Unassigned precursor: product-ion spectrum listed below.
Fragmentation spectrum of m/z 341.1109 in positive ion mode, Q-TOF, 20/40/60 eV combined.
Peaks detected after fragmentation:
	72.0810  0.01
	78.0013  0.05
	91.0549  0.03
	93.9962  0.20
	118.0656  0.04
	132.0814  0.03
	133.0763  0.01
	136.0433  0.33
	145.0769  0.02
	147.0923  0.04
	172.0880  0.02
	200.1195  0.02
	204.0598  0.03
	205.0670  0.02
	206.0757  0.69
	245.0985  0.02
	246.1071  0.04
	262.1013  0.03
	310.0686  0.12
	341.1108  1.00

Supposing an [M+H]+ ion, M works out to 341.1109 - 1.0073 = 340.1036 Da.
88 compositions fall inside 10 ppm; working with C14H20N4O2S2 (+2.5 ppm; RDBE 7).
Fragments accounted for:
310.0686 C13H16N3O2S2+, loss of methylamine (CH5N)
246.1071 C13H16N3S+, loss of CH5NO2S
206.0757 C10H12N3S+, loss of C4H9NO2S
204.0598 C10H10N3S+, loss of C4H11NO2S
136.0433 C4H10NO2S+, loss of C10H11N3S
93.9962 CH4NO2S+, loss of C13H17N3S
91.0549 C7H7+, loss of C7H14N4O2S2
78.0013 CH4NOS+, loss of C13H17N3OS
Assign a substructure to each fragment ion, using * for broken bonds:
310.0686 *S(=O)(=O)CCCSc1nnc(-c2ccc(C)cc2)n1C
246.1071 *CCCSc1nnc(-c2ccc(C)cc2)n1C
206.0757 *Sc1nnc(-c2ccc(C)cc2)n1C
204.0598 *Sc1nnc(-c2ccc(C)cc2)n1C
Annotation: CNS(=O)(=O)CCCSc1nnc(-c2ccc(C)cc2)n1C, C14H20N4O2S2
Caveat: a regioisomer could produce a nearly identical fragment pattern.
